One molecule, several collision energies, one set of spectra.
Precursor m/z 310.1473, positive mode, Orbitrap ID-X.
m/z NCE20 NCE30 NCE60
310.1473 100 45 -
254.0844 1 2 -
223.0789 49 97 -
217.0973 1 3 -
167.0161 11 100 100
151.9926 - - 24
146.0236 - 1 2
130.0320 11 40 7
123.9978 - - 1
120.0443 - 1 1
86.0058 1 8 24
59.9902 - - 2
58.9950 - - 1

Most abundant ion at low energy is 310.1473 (C16H24NO3S+); at high energy it is 167.0161 (C8H7O2S+).
Fragmented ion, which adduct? [M+H]+
State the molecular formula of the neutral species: C16H23NO3S
Report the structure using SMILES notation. CCCCOc1ccc(C(=S)N2CCOCC2)cc1OC
